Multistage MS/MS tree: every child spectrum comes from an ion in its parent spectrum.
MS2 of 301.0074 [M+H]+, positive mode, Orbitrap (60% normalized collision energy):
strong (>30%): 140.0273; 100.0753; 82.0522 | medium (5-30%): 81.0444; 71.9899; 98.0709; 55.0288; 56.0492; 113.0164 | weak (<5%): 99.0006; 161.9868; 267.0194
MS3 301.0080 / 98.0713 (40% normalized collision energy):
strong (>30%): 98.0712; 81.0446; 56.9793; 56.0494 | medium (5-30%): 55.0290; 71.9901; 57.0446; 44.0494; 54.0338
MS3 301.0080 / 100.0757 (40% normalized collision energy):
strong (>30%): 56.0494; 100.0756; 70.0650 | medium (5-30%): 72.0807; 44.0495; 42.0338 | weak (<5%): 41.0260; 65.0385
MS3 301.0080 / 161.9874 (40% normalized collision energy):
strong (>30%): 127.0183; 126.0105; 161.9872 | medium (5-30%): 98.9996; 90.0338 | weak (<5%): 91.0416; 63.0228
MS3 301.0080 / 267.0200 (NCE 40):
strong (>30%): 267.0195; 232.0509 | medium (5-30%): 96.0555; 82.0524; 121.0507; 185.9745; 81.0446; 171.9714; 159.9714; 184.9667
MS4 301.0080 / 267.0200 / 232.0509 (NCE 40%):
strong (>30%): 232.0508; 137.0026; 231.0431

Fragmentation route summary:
C11H11Cl2N4S+, minus C7H3Cl2NS gives C4H8N3+
C11H11Cl2N4S+, minus C5H5N3S gives C6H6Cl2N+
C11H11Cl2N4S+, minus H2S gives C11H9Cl2N4+, minus Cl gives C11H9ClN4+
{"formula": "C11H10Cl2N4S", "smiles": "Cc1cc2n(n1)SC(Nc1cc(Cl)ccc1Cl)N2"}
